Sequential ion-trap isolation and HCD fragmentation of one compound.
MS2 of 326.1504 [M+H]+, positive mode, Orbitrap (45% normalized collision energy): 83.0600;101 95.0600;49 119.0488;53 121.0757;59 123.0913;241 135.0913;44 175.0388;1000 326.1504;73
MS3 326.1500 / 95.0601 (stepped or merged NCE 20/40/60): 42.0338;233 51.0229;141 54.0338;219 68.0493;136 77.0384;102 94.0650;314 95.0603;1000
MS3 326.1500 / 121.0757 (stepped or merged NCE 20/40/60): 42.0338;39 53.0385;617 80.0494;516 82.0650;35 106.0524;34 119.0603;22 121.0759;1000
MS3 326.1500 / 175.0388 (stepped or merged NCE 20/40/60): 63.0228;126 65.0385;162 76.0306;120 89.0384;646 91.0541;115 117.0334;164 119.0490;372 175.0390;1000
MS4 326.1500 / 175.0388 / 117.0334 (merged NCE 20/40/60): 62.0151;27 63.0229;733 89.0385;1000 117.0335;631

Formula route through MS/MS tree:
C18H20N3O3+, minus C13H13NO3 gives C5H7N2+
C18H20N3O3+, minus C11H11NO3 gives C7H9N2+
C18H20N3O3+, minus C8H13N3 gives C10H7O3+, minus C2H2O2 gives C8H5O+
Molecular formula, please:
C18H19N3O3
Top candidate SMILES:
COc1cccc2cc(C(=O)N3CC(Cn4ccnc4C)C3)oc12
